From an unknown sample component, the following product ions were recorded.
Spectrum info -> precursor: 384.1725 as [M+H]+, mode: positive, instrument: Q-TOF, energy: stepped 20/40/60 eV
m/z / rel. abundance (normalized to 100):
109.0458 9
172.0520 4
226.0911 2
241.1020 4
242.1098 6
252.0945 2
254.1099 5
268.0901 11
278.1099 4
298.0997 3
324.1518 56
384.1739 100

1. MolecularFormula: C21H22FN3O3
2. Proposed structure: COC(C(=O)Nc1ccc2[nH]c(Cc3ccccc3F)nc2c1)C1CCOC1
